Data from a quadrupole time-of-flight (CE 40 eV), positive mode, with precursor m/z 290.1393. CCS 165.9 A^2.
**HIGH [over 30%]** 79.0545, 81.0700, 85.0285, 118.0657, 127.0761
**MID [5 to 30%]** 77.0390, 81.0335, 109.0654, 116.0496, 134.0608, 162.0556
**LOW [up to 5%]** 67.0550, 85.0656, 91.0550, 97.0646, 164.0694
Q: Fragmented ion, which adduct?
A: [M+H]+
Q: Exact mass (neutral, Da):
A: 289.1314
Q: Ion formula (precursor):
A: C16H20NO4+
Q: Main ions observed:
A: 118.0657 C8H8N+; 85.0285 C4H5O2+; 81.0700 C6H9+
Q: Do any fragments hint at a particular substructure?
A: 77.0390 = phenyl
Q: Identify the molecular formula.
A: C16H19NO4
Q: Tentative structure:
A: O=C(O)C1CN(C(=O)CCC2CCCO2)c2ccccc21
Q: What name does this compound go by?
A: 1-[3-(oxolan-2-yl)propanoyl]-2,3-dihydro-1H-indole-3-carboxylic acid
